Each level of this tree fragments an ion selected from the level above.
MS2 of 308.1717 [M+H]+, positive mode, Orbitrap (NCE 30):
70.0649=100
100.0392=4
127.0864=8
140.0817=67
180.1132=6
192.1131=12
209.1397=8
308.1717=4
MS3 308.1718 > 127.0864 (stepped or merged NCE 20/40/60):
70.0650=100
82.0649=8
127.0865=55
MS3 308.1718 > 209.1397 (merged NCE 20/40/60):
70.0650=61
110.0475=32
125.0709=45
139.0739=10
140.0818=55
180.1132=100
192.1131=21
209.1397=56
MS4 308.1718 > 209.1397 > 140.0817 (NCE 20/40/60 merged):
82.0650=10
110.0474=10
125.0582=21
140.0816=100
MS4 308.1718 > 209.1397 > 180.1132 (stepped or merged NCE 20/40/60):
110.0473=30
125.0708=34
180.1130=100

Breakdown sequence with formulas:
C14H22N5O3+ -(C8H11N3O2)-> C6H11N2O+
C14H22N5O3+ -(C4H5NO2)-> C10H17N4O+ -(C4H7N)-> C6H10N3O+
C14H22N5O3+ -(C4H5NO2)-> C10H17N4O+ -(CH3N)-> C9H14N3O+
Formula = C14H21N5O3
Smiles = CC(=O)NCC(=O)N1CCC(Oc2ccc(N(C)C)nn2)C1
